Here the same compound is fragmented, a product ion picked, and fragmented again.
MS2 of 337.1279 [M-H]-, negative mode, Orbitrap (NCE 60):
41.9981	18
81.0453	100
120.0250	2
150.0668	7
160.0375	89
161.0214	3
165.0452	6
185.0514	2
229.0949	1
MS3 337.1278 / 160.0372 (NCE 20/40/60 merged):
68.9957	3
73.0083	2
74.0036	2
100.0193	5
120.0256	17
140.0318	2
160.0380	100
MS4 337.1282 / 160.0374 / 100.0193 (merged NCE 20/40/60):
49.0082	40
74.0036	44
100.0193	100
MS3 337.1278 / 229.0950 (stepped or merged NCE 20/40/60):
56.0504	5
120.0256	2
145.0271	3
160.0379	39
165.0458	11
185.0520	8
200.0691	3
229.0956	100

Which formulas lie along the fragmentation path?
C16H16F3N4O-, minus C9H11N3O gives C7H5F3N-, minus F3H3 gives C7H2N-
C16H16F3N4O-, minus C5H4N2O gives C11H12F3N2-
{"formula": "C16H17F3N4O", "smiles": "Cc1ncc(C(=O)N2CCN(c3cccc(C(F)(F)F)c3)CC2)[nH]1"}
